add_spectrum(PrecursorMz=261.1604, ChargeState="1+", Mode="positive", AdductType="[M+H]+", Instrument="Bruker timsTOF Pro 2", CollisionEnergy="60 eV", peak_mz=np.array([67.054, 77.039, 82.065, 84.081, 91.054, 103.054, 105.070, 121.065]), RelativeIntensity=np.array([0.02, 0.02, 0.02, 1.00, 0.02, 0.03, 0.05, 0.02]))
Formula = C15H20N2O2
Smiles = O=C(C1CCCCN1)N1CCc2c(O)cccc2C1
